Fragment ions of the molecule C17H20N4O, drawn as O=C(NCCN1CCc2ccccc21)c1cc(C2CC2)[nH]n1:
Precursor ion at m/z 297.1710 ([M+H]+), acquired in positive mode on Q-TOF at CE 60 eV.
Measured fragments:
77.039 32 C6H5+
79.055 6 C6H7+
80.050 3
106.041 26 C5H4N3+
117.058 3 C8H7N+
118.066 3 C8H8N+
130.066 8 C9H8N+
131.073 5 C9H9N+
134.072 100 C7H8N3+
146.097 4 C10H12N+
178.098 5 C9H12N3O+
